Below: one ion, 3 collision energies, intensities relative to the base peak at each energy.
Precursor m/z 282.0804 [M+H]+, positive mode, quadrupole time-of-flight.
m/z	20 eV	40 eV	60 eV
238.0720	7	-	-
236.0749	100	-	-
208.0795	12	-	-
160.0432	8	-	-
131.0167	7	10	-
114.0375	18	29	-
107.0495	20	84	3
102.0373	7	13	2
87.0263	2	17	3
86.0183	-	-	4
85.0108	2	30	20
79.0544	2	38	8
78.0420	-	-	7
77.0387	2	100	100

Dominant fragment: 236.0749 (C12H14NO2S+) at low energy, 77.0387 (C6H5+) at high energy.
Major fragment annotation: 236.0749 C12H14NO2S+, 208.0795 C11H14NOS+, 114.0375 C5H8NS+, 107.0495 C7H7O+, 102.0373 C4H8NS+, 87.0263 C4H7S+, 85.0108 C4H5S+, 79.0544 C6H7+
Candidate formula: C13H15NO4S
Please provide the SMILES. O=C(COc1ccccc1)NC1(C(=O)O)CCSC1
